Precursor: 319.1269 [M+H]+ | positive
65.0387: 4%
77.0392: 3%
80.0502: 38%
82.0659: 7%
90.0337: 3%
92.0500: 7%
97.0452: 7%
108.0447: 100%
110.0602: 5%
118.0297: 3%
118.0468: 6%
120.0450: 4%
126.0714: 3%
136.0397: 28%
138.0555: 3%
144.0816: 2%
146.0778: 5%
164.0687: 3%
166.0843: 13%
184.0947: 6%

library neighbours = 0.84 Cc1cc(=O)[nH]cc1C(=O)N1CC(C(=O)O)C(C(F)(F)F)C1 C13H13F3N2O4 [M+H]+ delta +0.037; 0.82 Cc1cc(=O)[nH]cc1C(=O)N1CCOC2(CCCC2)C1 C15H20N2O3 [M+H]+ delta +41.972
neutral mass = 318.1191
formula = C14H17F3N2O3
smiles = C1(CO)(C(F)(F)F)CCN(C(=O)c2c[nH]c(=O)cc2C)CC1
instrument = Bruker timsTOF Pro 2
collision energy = 60 eV
ccs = 173.2
